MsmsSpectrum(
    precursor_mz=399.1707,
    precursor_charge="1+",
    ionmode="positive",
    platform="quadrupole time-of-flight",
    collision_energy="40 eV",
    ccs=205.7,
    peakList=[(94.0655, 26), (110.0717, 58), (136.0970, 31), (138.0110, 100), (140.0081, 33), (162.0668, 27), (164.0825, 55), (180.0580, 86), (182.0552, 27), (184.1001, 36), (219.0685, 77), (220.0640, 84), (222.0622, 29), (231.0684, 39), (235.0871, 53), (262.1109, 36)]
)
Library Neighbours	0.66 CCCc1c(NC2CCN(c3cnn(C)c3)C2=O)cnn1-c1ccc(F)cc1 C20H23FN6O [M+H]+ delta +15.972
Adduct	[M+H]+
Formula	C20H23ClN6O
Fragments	262.1109 C14H17ClN3+; 235.0871 C15H11N2O+; 231.0684 C13H12ClN2+; 220.0640 C11H11ClN3+; 219.0685 C12H12ClN2+; 184.1001 C12H12N2+; 164.0825 C8H10N3O+; 110.0717 C5H8N3+
Smiles	c1cc(Cl)ccc1-n1ncc(NC2CCN(c3cnn(C)c3)C2=O)c1C(C)C
